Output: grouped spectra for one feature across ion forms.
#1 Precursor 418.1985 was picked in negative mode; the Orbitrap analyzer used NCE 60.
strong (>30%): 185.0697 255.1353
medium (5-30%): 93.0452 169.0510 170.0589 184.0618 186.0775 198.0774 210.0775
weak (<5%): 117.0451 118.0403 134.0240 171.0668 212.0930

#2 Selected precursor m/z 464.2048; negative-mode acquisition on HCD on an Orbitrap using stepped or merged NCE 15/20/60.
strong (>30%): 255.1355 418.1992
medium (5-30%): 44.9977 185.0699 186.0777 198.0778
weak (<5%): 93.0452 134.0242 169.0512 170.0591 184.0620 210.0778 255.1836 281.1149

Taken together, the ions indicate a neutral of 419.2058 from 418.1985 as [M-H]-; 419.2066 from 464.2048 as [M+HCOO]-.
Formula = C22H25N7O2
Fragments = from the [M-H]- precursor, 255.1353 C13H15N6-, 210.0775 C11H8N5-, 198.0774 C10H8N5-, 186.0775 C9H8N5-, 185.0697 C9H7N5-
Smiles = CCOc1ccccc1NC(=O)N1CCN(c2ccc(Nc3cccnc3)nn2)CC1
